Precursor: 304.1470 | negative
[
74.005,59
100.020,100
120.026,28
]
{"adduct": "[M-H]-", "formula": "C16H20FN3O2", "groups": "amide; tertiary amine; nitrile; benzene ring; morpholine; aryl fluoride", "smiles": "CC(C)(CN1CCOCC1)NC(=O)c1ccc(F)c(C#N)c1", "name": "3-cyano-4-fluoro-N-[2-methyl-1-(morpholin-4-yl)propan-2-yl]benzamide", "instrument": "Bruker timsTOF Pro 2", "collision_energy": "60 eV", "ccs": "173.2"}
